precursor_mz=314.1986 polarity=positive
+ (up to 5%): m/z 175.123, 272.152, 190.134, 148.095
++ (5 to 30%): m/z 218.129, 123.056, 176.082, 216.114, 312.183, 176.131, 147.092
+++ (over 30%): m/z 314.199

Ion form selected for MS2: [M+H]+
Formula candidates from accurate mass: C14H24FN5O2 (-0.3 ppm), C9H25ClFN9 (+2.5 ppm), C17H23N5O (+3.4 ppm), C13H29ClFN3O2 (-6.1 ppm), C14H27N5OS (-7.4 ppm); 15 CHNOPSFCl formulas within 10 ppm
Which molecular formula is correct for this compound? C17H23N5O
Precursor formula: C17H24N5O+
Notes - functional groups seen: amide; pyridine; pyrrolidine; pyrazole
Best-matching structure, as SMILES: Cc1cc(CNC(=O)c2cc(C)nn2C)cc(N2CCCC2)n1
Which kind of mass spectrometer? Bruker timsTOF Pro 2
Energy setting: 20/40/60 eV combined
Collision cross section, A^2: 186.1
